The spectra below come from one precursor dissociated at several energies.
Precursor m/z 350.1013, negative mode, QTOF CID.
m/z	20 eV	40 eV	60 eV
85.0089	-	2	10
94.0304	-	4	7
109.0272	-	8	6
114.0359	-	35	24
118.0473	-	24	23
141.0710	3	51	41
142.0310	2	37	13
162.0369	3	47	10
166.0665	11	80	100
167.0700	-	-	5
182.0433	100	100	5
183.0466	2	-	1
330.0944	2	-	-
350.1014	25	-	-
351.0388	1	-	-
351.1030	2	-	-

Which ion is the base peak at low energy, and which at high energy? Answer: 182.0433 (C6H7F3NO2-) and 166.0665 (C12H8N-), respectively.
- How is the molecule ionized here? [M-H]-
- Elemental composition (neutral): C18H16F3NO3
- Structure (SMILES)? C(=O)(Cc1cccc2ccccc12)N1CC(C(=O)O)C(C(F)(F)F)C1
